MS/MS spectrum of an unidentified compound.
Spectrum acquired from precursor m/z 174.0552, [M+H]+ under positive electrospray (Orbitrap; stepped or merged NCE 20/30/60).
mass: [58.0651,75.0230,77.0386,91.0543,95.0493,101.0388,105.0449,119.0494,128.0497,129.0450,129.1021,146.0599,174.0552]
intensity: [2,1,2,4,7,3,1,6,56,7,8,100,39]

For [M+H]+ the neutral molecule weighs 174.0552 - 1.0073 = 173.0479.
Formula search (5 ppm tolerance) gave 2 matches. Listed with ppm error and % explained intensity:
C10H7NO2 +1.4 ppm, 91%
C5H10F3NS -3.9 ppm, 1%
C5H10F3NS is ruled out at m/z 146.0599, a fragment that C10H7NO2 explains as C9H8NO+.
Formula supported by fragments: C10H7NO2, +1.4 ppm, RDBE 8.
Working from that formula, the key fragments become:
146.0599 C9H8NO+, loss of carbon monoxide (CO)
128.0497 C9H6N+, loss of formic acid (or H2O + CO) (CH2O2)
We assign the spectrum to Quinoline-2-carboxylic acid, formula C10H7NO2, SMILES O=C(O)c1ccc2ccccc2n1.
